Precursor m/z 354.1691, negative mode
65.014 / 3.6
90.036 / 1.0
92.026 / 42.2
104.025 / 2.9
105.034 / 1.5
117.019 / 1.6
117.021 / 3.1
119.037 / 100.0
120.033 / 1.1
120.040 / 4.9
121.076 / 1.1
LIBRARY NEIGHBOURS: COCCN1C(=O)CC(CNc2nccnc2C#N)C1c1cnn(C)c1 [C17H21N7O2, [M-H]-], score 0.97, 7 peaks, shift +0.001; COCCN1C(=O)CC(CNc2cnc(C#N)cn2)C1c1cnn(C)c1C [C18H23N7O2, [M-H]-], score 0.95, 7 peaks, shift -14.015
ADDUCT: [M-H]-
NEUTRAL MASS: 355.1757
FORMULA: C17H21N7O2
FRAGMENTS: 119.037 C5H3N4-, 92.026 C4H2N3-, 65.014 C3HN2-
GROUPS: lactam, methoxy, nitrile, pyrazole
SMILES: N(CC1CC(=O)N(CCOC)C1c1cnn(C)c1)c1cnc(C#N)cn1
INSTRUMENT: Bruker timsTOF Pro 2
COLLISION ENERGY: 60 eV
CCS: 186.0
